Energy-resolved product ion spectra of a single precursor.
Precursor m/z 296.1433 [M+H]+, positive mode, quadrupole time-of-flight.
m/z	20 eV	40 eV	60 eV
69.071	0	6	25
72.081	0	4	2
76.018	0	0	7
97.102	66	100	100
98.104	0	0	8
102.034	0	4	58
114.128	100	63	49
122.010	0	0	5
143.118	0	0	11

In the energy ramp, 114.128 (C7H16N+) starts as the base peak and 97.102 (C7H13+) ends as it.
{"fragments": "114.128 C7H16N+; 102.034 C7H4N+; 97.102 C7H13+", "formula": "C14H21N3O2S", "smiles": "N(C(C)(CN)CC(C)C)S(=O)(=O)c1ccc(C#N)cc1"}
